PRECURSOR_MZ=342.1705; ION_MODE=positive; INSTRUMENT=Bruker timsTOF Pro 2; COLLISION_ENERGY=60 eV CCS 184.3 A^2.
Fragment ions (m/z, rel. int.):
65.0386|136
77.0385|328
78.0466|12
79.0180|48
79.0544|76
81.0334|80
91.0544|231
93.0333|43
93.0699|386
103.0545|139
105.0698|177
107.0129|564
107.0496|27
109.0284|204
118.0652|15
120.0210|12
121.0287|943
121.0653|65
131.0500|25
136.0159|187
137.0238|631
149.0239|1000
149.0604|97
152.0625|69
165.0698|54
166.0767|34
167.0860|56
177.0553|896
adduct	[M+H]+
formula	C20H23NO4
name	N-{[2-(ethoxymethyl)phenyl]methyl}-3,4-dihydro-2H-1,5-benzodioxepine-7-carboxamide
smiles	CCOCc1ccccc1CNC(=O)c1ccc2c(c1)OCCCO2
